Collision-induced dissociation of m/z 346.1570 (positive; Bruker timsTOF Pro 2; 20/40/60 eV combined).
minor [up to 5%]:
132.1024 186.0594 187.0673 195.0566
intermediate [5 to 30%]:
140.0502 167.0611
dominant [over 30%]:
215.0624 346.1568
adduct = [M+H]+
fragments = 215.0624 C12H8FN2O+, 186.0594 C11H7FN2+
formula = C18H20FN3O3
groups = amide, methoxy, aniline nitrogen, benzene ring, pyridine, morpholine, aryl fluoride
smiles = COCC1CN(C(=O)c2cccnc2Nc2ccccc2F)CCO1
